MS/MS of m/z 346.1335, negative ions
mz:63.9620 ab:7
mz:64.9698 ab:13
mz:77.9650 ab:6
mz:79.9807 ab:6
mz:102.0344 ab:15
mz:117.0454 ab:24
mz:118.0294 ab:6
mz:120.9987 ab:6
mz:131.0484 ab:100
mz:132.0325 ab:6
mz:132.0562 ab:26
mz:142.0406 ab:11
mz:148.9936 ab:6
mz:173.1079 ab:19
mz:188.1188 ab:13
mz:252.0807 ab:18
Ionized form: [M-H]-
Neutral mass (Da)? 347.1416
Deduce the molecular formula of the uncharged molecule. C16H21N5O2S
Give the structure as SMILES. CCCCNc1cc(C#N)ccc1S(=O)(=O)NCCc1cn[nH]c1
MS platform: Orbitrap ID-X
Which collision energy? 60% (normalized)
